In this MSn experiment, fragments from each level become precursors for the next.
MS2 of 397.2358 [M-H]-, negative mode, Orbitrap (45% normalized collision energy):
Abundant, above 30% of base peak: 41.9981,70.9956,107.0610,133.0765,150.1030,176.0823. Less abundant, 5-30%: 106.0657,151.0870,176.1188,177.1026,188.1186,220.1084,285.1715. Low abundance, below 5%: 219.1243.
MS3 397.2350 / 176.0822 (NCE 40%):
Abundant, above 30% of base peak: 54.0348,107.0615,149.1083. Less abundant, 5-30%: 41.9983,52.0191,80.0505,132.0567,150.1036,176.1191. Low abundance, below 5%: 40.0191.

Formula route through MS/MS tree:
C21H29N6O2-, minus C12H19N3O gives C9H10N3O-
FORMULA: C21H30N6O2
SMILES: Cc1cc(N2CCN(C(=O)c3n[nH]c4c3CC(C)OC4C)CC2)nc(C(C)C)n1
